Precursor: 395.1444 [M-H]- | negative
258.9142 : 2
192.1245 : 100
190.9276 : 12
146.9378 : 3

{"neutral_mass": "396.1522", "candidate_formulas": "C22H22ClFN4 (-0.1 ppm), C17H19F3N6O2 (-1.2 ppm), C17H31Cl2N2O2P (+4.2 ppm); 72 CHNOPSFCl formulas within 5 ppm", "formula": "C17H19F3N6O2", "smiles": "C(=O)(Nc1ccc(OC(F)(F)F)cc1)Nc1cc(N2CCN(C)CC2)ncn1", "instrument": "Orbitrap ID-X", "collision_energy": "NCE 20"}
